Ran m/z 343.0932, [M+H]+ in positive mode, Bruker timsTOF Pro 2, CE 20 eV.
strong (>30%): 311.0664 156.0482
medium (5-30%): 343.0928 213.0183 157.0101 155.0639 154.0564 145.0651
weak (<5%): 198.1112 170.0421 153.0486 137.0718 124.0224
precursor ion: C15H17F2N2O3S+
formula: C15H16F2N2O3S
rdbe: 8
smiles: COC(C)c1nc(CN(C)C(=O)c2cc(F)c(O)c(F)c2)cs1
name: 3,5-difluoro-4-hydroxy-N-{[2-(1-methoxyethyl)-1,3-thiazol-4-yl]methyl}-N-methylbenzamide
